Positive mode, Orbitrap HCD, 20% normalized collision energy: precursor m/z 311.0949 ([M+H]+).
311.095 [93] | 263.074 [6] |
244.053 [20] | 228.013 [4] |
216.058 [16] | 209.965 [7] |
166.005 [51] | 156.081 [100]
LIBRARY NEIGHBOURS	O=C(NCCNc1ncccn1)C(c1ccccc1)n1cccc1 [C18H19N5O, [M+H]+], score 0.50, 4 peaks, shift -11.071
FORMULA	C18H15ClN2O
FRAGMENTS	244.053 C14H11ClNO+; 216.058 C13H11ClN+; 166.005 C8H5ClNO+; 156.081 C11H10N+
GROUPS	amide, benzene ring, aryl chloride
SMILES	O=C(Nc1ccccc1Cl)C(c1ccccc1)n1cccc1
